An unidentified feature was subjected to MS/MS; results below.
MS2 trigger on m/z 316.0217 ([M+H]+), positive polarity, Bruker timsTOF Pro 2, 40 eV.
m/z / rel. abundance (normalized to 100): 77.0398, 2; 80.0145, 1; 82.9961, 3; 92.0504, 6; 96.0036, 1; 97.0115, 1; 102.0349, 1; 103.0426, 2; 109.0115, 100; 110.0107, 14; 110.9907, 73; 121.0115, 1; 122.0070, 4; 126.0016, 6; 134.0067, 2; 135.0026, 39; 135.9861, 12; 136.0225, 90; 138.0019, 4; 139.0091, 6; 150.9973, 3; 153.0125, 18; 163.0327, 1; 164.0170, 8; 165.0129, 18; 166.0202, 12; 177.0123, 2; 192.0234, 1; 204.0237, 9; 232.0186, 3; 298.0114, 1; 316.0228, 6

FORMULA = C14H9N3O2S2
SMILES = s1cccc1-c1cc(Cn2cnc3ccsc3c2=O)no1
